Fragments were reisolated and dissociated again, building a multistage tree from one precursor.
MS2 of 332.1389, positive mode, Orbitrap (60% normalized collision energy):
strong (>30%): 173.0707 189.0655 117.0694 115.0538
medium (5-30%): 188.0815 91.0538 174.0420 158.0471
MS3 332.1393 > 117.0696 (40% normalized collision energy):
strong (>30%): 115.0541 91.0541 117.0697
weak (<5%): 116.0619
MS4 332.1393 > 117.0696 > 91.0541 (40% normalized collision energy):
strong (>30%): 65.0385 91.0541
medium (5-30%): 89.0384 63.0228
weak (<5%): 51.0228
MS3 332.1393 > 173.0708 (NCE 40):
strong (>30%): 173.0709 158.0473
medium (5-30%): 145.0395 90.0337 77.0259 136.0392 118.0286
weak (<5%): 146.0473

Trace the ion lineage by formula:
C20H18N3O2+ -(C11H9N3O2)-> C9H9+ -(C2H2)-> C7H7+
C20H18N3O2+ -(C10H9NO)-> C10H9N2O+
What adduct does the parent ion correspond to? [M+H]+. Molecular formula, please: C20H17N3O2. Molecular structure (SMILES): CCc1nc2cc(-c3noc(C4(c5ccccc5)CC4)n3)ccc2o1.
